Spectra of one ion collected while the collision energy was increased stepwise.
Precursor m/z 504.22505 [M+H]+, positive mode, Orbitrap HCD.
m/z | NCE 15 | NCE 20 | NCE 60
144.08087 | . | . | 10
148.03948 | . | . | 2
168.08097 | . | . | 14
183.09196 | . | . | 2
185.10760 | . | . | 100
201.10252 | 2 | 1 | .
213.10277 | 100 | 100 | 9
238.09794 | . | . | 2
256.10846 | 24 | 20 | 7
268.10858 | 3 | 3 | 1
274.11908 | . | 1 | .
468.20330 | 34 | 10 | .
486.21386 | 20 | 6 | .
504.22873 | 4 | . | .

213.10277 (C13H13N2O+) dominates at low energy and 185.10760 (C12H13N2+) at high energy.
Annotate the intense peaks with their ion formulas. 486.21386 C27H28N5O4+; 468.20330 C27H26N5O3+; 256.10846 C14H14N3O2+; 213.10277 C13H13N2O+; 185.10760 C12H13N2+; 168.08097 C12H10N+; 144.08087 C10H10N+
Which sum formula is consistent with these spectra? C27H29N5O5
Structural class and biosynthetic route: Alkaloids; Anthranilic acid alkaloids
Which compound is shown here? Scequinadoline I
Connectivity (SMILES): CC(C)C1(O)NC(=O)C(CC2(O)c3ccccc3N3C(=O)C(C)(C)NC32)n2c1nc1ccccc1c2=O
List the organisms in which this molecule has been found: Pseudallescheria boydii
